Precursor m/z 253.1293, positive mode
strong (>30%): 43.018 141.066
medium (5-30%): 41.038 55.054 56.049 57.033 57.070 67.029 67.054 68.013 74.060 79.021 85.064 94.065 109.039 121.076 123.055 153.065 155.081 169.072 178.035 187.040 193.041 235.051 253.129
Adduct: [M+H]+. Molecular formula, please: C11H16N4O3. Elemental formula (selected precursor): C11H17N4O3+. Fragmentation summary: 67.029 C3H3N2+, 57.070 C4H9+, 43.018 C2H3O+. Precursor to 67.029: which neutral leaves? C8H14N2O3. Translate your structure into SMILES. CC1(Cn2cc(C(=O)NC3COC3)nn2)COC1. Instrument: Orbitrap ID-X. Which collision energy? NCE 30.
